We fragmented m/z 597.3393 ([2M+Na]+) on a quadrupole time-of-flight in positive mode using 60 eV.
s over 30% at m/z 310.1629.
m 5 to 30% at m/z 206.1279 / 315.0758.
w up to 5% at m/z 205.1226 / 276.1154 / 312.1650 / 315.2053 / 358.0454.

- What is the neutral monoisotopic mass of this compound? 287.1746
- Determine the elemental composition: C15H21N5O
- Fragment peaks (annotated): 310.1629 C15H21N5NaO+, 206.1279 C11H16N3O+
- Which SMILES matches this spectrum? Cc1cnn(CC2CCCCN2C(=O)c2ccnn2C)c1
- What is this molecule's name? 2-[(4-methyl-1H-pyrazol-1-yl)methyl]-1-(1-methyl-1H-pyrazole-5-carbonyl)piperidine
